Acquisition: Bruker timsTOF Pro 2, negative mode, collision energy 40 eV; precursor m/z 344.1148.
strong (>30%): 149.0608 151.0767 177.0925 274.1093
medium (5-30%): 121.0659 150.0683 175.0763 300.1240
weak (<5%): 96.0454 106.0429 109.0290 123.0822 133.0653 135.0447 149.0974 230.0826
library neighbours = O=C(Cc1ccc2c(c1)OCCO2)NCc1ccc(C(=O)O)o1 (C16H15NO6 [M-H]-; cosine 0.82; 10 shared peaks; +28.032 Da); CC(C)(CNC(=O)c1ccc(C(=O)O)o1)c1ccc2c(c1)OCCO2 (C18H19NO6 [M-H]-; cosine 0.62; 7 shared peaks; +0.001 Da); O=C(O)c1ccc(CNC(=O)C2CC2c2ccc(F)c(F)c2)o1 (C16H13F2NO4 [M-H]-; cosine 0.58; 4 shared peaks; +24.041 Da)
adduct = [M-H]-
candidate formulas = C18H19NO6 (+2.4 ppm), C14H23F4NS2 (+3.7 ppm), C10H22Cl2FN7O (-7.6 ppm); 63 CHNOPSFCl formulas within 10 ppm
formula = C18H19NO6
rdbe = 10
smiles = CC(C)(C(=O)NCc1ccc(C(=O)O)o1)c1ccc2c(c1)OCCO2
